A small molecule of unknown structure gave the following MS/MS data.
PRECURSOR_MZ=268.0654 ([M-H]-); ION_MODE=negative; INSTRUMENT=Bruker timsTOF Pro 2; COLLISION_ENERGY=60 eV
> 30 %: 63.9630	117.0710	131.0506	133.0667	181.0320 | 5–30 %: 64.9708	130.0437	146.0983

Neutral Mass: 269.0722
Precursor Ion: C12H14NO4S-
Fragments: 181.0320 C9H9O2S-, 117.0710 C9H9-, 63.9630 O2S-
Formula: C12H15NO4S
Rdbe: 6
Groups: carboxylic acid; sulfonamide; benzene ring
Smiles: CN(CC(=O)O)S(=O)(=O)c1ccc2c(c1)CCC2
